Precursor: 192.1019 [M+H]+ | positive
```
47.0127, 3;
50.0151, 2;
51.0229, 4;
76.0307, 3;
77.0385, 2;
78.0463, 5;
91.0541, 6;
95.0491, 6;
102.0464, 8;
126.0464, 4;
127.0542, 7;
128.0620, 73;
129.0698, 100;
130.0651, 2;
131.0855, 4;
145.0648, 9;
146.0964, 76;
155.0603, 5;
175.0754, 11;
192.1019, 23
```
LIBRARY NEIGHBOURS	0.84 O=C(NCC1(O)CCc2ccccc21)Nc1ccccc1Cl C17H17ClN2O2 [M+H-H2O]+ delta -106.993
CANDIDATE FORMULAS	C11H13NO2 (0.0 ppm), C6H14ClN5 (+4.5 ppm)
FORMULA	C11H13NO2
PRECURSOR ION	C11H14NO2+
FRAGMENTS	175.0754 C11H11O2+; 146.0964 C10H12N+; 145.0648 C10H9O+; 129.0698 C10H9+; 128.0620 C10H8+
DIAGNOSTIC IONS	91.0541 = benzyl/tropylium
SMILES	NC1(C(=O)O)CCc2ccccc2C1
INSTRUMENT	Orbitrap ID-X, MSn scans merged into one pseudo-MS2
COLLISION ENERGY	NCE 15/20/40/60 merged
